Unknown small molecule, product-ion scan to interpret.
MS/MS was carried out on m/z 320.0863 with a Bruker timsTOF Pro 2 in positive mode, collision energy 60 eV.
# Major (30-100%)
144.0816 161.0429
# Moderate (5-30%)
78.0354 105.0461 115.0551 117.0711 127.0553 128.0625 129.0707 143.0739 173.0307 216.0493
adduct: [M+H]+
neutral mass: 319.0779
precursor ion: C18H14N3OS+
fragments: 78.0354 C5H4N+
formula: C18H13N3OS
rdbe: 14
groups: benzene ring; pyridine; thiophene; pyrimidine
name: 6-(4-methylphenyl)-2-(pyridin-2-yl)-1H,4H-thieno[3,2-d]pyrimidin-4-one
smiles: c1cc(C)ccc1-c1cc2[nH]c(-c3ccccn3)nc(=O)c2s1
